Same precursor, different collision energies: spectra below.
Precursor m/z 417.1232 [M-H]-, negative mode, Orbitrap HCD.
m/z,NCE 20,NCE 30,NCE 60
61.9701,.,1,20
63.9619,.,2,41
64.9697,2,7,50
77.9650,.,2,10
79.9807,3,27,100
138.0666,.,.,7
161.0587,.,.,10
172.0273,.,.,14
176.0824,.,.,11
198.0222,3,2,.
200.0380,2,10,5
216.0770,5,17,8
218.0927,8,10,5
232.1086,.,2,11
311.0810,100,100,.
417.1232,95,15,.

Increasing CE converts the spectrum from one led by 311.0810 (C12H15N4O4S-) to one led by 79.9807 (H2NO2S-).
Question: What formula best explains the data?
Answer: C19H22N4O5S
Question: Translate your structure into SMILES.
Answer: c1cccc(CNS(=O)(=O)c2cc(-c3[nH]ncc3C(=O)N(C)C)oc2C)c1OC
Question: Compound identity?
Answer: 5-(4-{[(2-METHOXYPHENYL)METHYL]SULFAMOYL}-5-METHYLFURAN-2-YL)-N,N-DIMETHYL-1H-PYRAZOLE-4-CARBOXAMIDE
